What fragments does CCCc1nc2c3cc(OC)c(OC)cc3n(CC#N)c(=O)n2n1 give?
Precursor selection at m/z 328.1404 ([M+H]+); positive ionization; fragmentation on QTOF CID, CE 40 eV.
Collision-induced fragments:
**big peaks (> 30 %)** 245.0757 260.0908 273.0993 [C13H13N4O3+]
**mid-size peaks (5–30 %)** 217.0756 244.0596 259.0892 287.1150 [C14H15N4O3+] 288.1222 [C14H16N4O3+] 312.1099 [C15H14N5O3+] 328.1417 [C16H18N5O3+]
**small peaks (≤ 5 %)** 189.0769 216.0660 229.0731 [C11H9N4O2+] 257.1030 [C13H13N4O2+] 284.1150 [C14H14N5O2+]
